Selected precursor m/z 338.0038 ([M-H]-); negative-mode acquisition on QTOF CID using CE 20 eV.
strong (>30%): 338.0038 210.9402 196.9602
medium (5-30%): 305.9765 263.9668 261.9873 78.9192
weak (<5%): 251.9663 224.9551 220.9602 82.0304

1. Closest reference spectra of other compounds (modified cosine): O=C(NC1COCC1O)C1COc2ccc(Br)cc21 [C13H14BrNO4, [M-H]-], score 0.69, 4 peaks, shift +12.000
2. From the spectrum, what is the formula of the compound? C14H14BrNO4
3. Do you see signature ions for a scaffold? 78.9192 = bromide
4. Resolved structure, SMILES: COC(=O)C1(NC(=O)C2COc3ccc(Br)cc32)CC1
5. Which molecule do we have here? methyl 1-(5-bromo-2,3-dihydro-1-benzofuran-3-amido)cyclopropane-1-carboxylate
